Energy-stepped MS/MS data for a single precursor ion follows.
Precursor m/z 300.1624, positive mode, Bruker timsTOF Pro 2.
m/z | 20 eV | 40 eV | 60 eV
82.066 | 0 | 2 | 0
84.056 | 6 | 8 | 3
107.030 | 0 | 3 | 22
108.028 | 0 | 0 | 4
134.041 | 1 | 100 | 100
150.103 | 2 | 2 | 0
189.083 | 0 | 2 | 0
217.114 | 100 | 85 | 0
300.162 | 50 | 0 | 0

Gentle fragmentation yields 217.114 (C13H14FN2+) as the main ion, while stronger fragmentation makes 134.041 (C8H5FN+) the main ion.
ADDUCT	[M+H]+
FORMULA	C16H18FN5
SMILES	Cc1nc(C2CCCCN2Cc2ccc(C#N)cc2F)n[nH]1
